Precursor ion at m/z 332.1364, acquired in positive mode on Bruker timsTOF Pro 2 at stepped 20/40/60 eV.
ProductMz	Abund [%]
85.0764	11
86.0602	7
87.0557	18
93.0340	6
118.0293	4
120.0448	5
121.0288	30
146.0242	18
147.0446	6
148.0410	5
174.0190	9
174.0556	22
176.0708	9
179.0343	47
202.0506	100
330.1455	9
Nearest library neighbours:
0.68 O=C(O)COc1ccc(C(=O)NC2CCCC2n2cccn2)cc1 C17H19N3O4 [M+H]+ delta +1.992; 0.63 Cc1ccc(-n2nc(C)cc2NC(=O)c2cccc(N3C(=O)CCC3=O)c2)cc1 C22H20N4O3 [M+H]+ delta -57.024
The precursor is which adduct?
[M+H]+
Candidate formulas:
C12H24ClF2N3OS (-1.6 ppm), C15H17N5O4 (+3.2 ppm), C11H22FNO9 (+3.8 ppm), C12H23F2NO5S (+7.9 ppm), C12H27ClFN3S2 (-8.4 ppm); 54 CHNOPSFCl formulas within 10 ppm
Neutral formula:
C15H17N5O4
What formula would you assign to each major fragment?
121.0288 C7H5O2+, 93.0340 C6H5O+, 87.0557 C3H7N2O+, 86.0602 C4H8NO+, 85.0764 C4H9N2+
How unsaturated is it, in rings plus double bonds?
10
Structure, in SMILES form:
CC(=O)NCCNC(=O)c1cn(-c2ccc3c(c2)OCCO3)nn1
What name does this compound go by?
N-(2-{[1-(2,3-dihydro-1,4-benzodioxin-6-yl)-1H-1,2,3-triazol-4-yl]formamido}ethyl)acetamide
